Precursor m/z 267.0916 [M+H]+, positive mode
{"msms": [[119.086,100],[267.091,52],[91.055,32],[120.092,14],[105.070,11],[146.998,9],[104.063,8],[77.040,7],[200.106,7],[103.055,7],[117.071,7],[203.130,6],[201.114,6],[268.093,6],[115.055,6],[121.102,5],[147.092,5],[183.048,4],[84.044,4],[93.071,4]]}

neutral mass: 266.0837
formula: C11H14N4O2S
precursor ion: C11H15N4O2S+
fragments: 146.998 C2H3N4O2S+, 121.102 C9H13+, 119.086 C9H11+, 117.071 C9H9+, 105.070 C8H9+, 104.063 C8H8+, 103.055 C8H7+, 77.040 C6H5+
smiles: Cc1cc(C)c(S(=O)(=O)Nc2ncn[nH]2)c(C)c1
instrument: Bruker timsTOF Pro 2
collision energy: stepped 20/40/60 eV
ccs: 160.7
